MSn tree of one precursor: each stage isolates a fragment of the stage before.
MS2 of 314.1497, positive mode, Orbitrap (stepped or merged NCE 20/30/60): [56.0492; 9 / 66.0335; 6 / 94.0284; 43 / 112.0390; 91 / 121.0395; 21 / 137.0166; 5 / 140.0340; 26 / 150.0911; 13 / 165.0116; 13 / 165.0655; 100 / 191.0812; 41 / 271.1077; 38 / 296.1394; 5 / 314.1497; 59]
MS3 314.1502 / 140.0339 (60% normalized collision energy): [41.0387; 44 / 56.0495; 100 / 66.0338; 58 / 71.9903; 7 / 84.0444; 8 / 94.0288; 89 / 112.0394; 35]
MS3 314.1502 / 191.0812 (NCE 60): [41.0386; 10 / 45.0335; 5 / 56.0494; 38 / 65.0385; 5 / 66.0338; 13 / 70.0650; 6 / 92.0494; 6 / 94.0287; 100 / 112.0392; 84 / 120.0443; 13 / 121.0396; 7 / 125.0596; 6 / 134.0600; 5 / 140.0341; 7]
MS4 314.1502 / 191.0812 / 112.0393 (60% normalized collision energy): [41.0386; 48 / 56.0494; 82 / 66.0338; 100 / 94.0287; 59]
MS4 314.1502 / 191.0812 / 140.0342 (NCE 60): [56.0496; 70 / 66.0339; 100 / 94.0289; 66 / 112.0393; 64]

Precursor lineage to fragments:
C17H20N3O3+, minus C7H9NO gives C10H11N2O2+
{"adduct": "[M+H]+", "formula": "C17H19N3O3", "smiles": "N1(c2cccc(OC)c2)CCN(C(=O)c2cccc(=O)[nH]2)CC1", "name": "6-[4-(3-methoxyphenyl)piperazine-1-carbonyl]-1,2-dihydropyridin-2-one"}
